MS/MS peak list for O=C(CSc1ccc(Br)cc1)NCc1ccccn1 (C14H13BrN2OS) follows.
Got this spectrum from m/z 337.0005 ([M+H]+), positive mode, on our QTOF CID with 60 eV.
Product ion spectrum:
* 92.0504 (999)
* 122.0189 (470)
* 121.0116 (306)
* 109.0770 (169)
* 107.0609 (76)
* 80.0503 (48)
* 78.0471 (44)
* 110.0613 (30)
Ion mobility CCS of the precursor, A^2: 159.7
